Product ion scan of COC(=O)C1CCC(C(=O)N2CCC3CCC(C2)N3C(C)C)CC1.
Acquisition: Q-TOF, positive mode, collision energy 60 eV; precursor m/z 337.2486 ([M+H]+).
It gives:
77.040 : 5 (C6H5+)
79.055 : 25 (C6H7+)
81.071 : 100 (C6H9+)
84.082 : 7 (C5H10N+)
98.097 : 4 (C6H12N+)
110.097 : 14 (C7H12N+)
124.113 : 3 (C8H14N+)
126.128 : 5 (C8H16N+)
127.124 : 5 (C7H15N2+)
141.140 : 4 (C8H17N2+)
169.171 : 7 (C10H21N2+)
CCS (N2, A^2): 186.0
